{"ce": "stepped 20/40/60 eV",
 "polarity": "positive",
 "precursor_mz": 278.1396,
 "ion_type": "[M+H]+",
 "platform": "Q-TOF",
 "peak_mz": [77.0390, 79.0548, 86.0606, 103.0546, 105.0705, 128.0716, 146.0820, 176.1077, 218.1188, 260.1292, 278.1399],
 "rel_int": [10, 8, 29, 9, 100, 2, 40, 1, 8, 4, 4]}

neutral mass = 277.1314
precursor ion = C15H20NO4+
fragments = 146.0820 C6H12NO3+, 105.0705 C8H9+, 86.0606 C4H8NO+
diagnostic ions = 77.0390 = phenyl
formula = C15H19NO4
rdbe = 7
groups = carboxylic acid, amide, benzene ring, morpholine
name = 2-[4-(2-phenylpropanoyl)morpholin-3-yl]acetic acid
smiles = CC(C(=O)N1CCOCC1CC(=O)O)c1ccccc1
